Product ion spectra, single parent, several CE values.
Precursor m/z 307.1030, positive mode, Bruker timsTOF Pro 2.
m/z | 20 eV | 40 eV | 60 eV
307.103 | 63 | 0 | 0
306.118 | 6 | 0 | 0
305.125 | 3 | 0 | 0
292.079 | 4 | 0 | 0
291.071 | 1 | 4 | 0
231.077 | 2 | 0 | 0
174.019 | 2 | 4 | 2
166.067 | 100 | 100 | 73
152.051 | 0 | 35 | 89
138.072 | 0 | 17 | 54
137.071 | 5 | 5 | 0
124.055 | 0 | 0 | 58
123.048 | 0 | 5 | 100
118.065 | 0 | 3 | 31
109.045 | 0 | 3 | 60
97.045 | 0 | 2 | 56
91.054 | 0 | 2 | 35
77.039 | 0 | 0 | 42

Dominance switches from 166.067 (C9H9FNO+) to 123.048 (C7H6FN+) across the collision energy range.
Anyone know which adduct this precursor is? [M+H]+
Which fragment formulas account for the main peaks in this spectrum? 166.067 C9H9FNO+, 152.051 C8H7FNO+, 138.072 C8H9FN+, 124.055 C7H7FN+, 123.048 C7H6FN+, 118.065 C8H8N+, 109.045 C7H6F+, 97.045 C6H6F+
Formula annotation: C14H15FN4OS
Structural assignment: CN(C)c1ccc(C(=O)Nc2nnc(C3CC3)s2)cc1F
